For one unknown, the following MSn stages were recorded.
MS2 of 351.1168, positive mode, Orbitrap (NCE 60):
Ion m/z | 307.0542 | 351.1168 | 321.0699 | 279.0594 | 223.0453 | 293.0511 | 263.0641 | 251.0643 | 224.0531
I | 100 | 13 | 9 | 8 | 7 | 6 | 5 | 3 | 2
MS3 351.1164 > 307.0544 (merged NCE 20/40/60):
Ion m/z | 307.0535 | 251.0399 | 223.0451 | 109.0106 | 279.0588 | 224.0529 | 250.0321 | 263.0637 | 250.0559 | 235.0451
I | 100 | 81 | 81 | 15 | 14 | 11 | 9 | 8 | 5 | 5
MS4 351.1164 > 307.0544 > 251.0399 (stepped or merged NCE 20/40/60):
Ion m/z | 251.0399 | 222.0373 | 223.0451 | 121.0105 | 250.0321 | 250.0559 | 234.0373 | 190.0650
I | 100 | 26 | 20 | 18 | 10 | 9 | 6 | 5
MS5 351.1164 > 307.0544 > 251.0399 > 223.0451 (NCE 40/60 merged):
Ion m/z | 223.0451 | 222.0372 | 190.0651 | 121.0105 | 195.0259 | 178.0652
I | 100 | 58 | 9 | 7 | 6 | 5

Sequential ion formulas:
C20H19N2O2S+ -(C3H8)-> C17H11N2O2S+ -(C2H2NO)-> C15H9NOS+ -(CO)-> C14H9NS+
Question: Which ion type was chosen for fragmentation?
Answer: [M+H]+
Question: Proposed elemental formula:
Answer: C20H18N2O2S
Question: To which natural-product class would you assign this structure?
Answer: Shikimates and Phenylpropanoids > Coumarins
Question: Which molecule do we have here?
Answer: Coumarin 6
Question: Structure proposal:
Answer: CCN(CC)c1ccc2cc(-c3nc4ccccc4s3)c(=O)oc2c1
